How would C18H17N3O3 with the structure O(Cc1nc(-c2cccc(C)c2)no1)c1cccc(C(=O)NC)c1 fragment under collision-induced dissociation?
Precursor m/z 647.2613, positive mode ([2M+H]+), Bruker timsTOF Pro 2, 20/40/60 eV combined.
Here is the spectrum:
+++, > 30 %	293.093 [C17H13N2O3+] / 324.136 [C18H18N3O3+]
++, 5–30 %	136.077 [C8H10NO+] / 164.072 [C9H10NO2+] / 265.098 [C16H13N2O2+] / 267.114 [C16H15N2O2+]
+, ≤ 5 %	79.055 [C6H7+] / 145.077 [C9H9N2+] / 146.061 [C9H8NO+] / 209.108 [C14H13N2+] / 237.104 [C15H13N2O+]
